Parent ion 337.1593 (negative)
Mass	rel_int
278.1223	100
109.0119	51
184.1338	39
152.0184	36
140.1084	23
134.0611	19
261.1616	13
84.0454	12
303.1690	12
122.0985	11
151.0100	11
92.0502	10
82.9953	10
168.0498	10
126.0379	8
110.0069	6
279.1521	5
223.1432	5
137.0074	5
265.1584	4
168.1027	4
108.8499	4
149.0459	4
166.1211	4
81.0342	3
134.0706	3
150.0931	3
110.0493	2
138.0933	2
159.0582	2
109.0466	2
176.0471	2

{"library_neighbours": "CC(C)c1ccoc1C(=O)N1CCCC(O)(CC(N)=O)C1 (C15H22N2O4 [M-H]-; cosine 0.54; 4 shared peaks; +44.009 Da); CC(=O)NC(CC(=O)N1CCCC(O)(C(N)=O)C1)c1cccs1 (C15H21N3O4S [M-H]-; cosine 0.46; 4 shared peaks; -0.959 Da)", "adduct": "[M-H]-", "formula": "C17H26N2O3S", "fragments": "278.1223 C15H20NO2S-; 184.1338 C10H18NO2-; 109.0119 C6H5S-", "smiles": "CC(=O)NC(CC(=O)NCC1CC(C)OC(C)C1)c1cccs1", "instrument": "Bruker timsTOF Pro 2", "collision_energy": "40 eV", "ccs": "194.1"}
